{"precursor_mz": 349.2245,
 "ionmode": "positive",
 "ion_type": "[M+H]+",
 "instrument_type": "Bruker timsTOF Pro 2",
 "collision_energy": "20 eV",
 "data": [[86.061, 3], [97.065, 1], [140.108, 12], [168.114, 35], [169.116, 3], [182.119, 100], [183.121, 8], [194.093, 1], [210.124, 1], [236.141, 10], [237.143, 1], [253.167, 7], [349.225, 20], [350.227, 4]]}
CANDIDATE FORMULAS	C11H28N10OS (+1.1 ppm), C18H28N4O3 (+3.1 ppm), C17H32O7 (+7.0 ppm); 20 CHNOPSFCl formulas within 10 ppm
FORMULA	C18H28N4O3
FRAGMENTS	253.167 C12H21N4O2+; 236.141 C12H18N3O2+; 182.119 C10H16NO2+; 168.114 C8H14N3O+; 140.108 C8H14NO+
SMILES	Cc1noc(C2CCN(C(=O)CC(C)NC(=O)C3CCCC3)CC2)n1
